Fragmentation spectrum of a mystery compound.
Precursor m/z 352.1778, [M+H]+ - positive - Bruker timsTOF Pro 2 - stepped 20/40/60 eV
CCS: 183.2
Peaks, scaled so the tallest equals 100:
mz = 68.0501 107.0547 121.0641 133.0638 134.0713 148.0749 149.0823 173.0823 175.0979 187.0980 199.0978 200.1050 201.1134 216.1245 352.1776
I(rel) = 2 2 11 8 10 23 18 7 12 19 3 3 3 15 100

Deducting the [M+H]+ adduct from the precursor gives 352.1778 - 1.0073 = 351.1705 Da.
The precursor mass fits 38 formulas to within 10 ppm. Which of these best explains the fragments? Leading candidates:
C19H21N5O2 +2.8 ppm, 100%
C14H19F2N9 -7.5 ppm, 100%
C17H20F3N5 +9.8 ppm, 100%
Fragment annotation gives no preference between C19H21N5O2 and C14H19F2N9; C19H21N5O2 is the formula (+2.8 ppm, RDBE 12).
My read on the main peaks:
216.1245 C11H14N5+, loss of C8H8O2
199.0978 C11H11N4+, loss of C8H11NO2
187.0980 C10H11N4+, loss of C9H11NO2
175.0979 C9H11N4+, loss of C10H11NO2
173.0823 C9H9N4+, loss of C10H13NO2
149.0823 C7H9N4+, loss of C12H13NO2
148.0749 C9H10NO+, loss of C10H12N4O
134.0713 C7H8N3+, loss of C12H14N2O2
Pretty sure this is Cc1cn2nc(NC3CCN(C(=O)COc4ccccc4)C3)ccc2n1 - formula checks out as C19H21N5O2.
